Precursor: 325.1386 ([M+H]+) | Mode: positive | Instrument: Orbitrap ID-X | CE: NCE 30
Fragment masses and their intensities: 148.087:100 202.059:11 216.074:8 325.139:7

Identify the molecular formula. C14H15F3N6
Q: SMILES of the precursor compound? N(C)(c1nccc(C(F)(F)F)n1)C1CN(c2ccc(C)nn2)C1
